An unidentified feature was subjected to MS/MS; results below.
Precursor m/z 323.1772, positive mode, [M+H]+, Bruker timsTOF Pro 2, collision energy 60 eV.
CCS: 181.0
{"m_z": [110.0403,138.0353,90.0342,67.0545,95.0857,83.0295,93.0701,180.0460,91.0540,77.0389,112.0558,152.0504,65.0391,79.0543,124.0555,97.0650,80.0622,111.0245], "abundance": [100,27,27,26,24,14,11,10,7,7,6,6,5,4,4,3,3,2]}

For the [M+H]+ case the neutral comes to 323.1772 - 1.0073 = 322.1699 Da.
Against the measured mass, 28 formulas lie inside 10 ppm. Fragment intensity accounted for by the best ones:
C10H23FN8OS -0.1 ppm, 79%
C17H23FN2O3 +2.0 ppm, 100%
C15H20F2N6 -5.7 ppm, 85%
m/z 180.0460 -> C9H7FNO2+ (from C17H23FN2O3); no match within C15H20F2N6.
In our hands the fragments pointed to C17H23FN2O3: +2.0 ppm, RDBE 7.
Product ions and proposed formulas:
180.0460 C9H7FNO2+, loss of C8H17NO
138.0353 C7H5FNO+, loss of C10H19NO2
110.0403 C6H5FN+, loss of C11H19NO3
95.0857 C7H11+, loss of C10H13FN2O3
93.0701 C7H9+, loss of C10H15FN2O3
91.0540 C7H7+, loss of C10H17FN2O3
90.0342 C6H4N+, loss of C11H20FNO3
77.0389 C6H5+, loss of C11H19FN2O3; phenyl
67.0545 C5H7+, loss of C12H17FN2O3
Likely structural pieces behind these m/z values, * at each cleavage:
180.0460 *C(=O)c1ccc(F)c(NC(C)=O)c1
110.0403 *Nc1cc(*)ccc1F
95.0857 *C1CC(*)(C)C1(C)C
93.0701 *C1CC(*)(C)C1(C)C
With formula C17H23FN2O3, the structure that explains the spectrum is COC1(C)CC(NC(=O)c2ccc(F)c(NC(C)=O)c2)C1(C)C.
